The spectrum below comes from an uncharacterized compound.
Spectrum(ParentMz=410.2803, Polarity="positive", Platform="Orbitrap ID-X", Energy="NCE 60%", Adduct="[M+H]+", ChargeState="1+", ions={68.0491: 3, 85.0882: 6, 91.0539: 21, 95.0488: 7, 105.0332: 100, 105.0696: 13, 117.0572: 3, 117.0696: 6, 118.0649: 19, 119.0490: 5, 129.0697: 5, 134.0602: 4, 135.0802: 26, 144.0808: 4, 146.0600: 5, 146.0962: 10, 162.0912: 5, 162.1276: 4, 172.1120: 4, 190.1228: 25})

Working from [M+H]+: M = 410.2803 - 1.0073 = 409.2730 Da.
The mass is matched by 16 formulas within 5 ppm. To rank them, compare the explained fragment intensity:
C25H35N3O2 +0.2 ppm, 100%
C22H36FN3O3 -2.6 ppm, 100%
C23H40NO3P -3.8 ppm, 100%
C18H32FN9O +4.0 ppm, 100%
Rather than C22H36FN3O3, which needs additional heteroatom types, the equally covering C25H35N3O2 is selected (+0.2 ppm, RDBE 10).
Main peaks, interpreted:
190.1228 C12H16NO+, loss of C13H20N2O
146.0962 C10H12N+, loss of C15H24N2O2
135.0802 C9H11O+, loss of C16H25N3O
118.0649 C8H8N+, loss of C17H28N2O2
117.0696 C9H9+, loss of C16H27N3O2
105.0696 C8H9+, loss of C17H27N3O2
105.0332 C7H5O+, loss of C18H31N3O; benzoyl
95.0488 C6H7O+, loss of C19H29N3O
91.0539 C7H7+, loss of C18H29N3O2; benzyl/tropylium
The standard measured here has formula C25H35N3O2 and structure CCN(CC)Cc1ccc(C(=O)N(CCc2ccccc2OC)C2CCNC2)cc1.
Stereo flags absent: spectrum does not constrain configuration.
